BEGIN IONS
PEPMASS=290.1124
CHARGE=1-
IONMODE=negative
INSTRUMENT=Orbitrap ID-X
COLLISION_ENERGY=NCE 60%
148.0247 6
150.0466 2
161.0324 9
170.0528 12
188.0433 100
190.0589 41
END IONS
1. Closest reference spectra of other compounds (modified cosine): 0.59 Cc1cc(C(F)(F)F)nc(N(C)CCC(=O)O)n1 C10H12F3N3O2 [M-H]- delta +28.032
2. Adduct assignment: [M-H]-
3. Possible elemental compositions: C12H16F3N3O2 (+0.7 ppm), C15H18FN3S (-3.0 ppm), C10H21N5OS2 (+3.2 ppm), C9H18ClN7O2 (-4.7 ppm); 13 CHNOPSFCl formulas within 5 ppm
4. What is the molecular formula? C12H16F3N3O2
5. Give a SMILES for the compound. CC(C)(C)OC(=O)N1CCc2c(C(F)(F)F)n[nH]c2C1
